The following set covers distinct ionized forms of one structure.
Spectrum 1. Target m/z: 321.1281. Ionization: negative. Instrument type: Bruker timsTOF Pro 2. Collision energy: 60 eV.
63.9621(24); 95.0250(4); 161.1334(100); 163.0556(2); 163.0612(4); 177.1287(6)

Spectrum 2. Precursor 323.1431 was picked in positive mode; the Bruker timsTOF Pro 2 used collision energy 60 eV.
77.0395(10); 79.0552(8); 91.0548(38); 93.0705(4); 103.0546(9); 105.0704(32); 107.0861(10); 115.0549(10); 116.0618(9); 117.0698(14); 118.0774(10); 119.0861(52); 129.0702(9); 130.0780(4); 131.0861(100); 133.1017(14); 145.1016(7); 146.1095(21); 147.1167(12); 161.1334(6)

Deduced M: 322.1354 from 321.1281 as [M-H]-; 322.1358 from 323.1431 as [M+H]+.
FORMULA	C16H22N2O3S
FRAGMENTS	from the [M-H]- precursor, 161.1334 C12H17-, 95.0250 C4H3N2O-, 63.9621 O2S-
SMILES	S(=O)(=O)(Nc1nocc1C)c1c(C)cc(C(C)(C)C)cc1C
